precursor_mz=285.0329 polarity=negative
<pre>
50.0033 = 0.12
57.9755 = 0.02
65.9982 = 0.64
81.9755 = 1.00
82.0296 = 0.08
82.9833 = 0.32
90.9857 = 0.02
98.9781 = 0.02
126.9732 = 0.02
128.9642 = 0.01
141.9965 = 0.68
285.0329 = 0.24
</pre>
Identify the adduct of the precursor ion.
[M-H]-
Formulas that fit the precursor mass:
C17H6F4 (-1.4 ppm), C11H14ClF3OS (-1.5 ppm), C14H10N2O3S (-3.6 ppm); 27 CHNOPSFCl formulas within 5 ppm
Neutral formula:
C14H10N2O3S
Interpreted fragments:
141.9965 C5H4NO2S-, 82.9833 C3HNS-, 81.9755 C3NS-
Groups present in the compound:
ester; ketone; methoxy; benzene ring; indole; thiazole
Candidate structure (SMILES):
COC(=O)c1csc(C(=O)c2c[nH]c3ccccc23)n1
MS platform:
Orbitrap ID-X, MSn scans merged into one pseudo-MS2
CE:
merged NCE 20/30/40/60
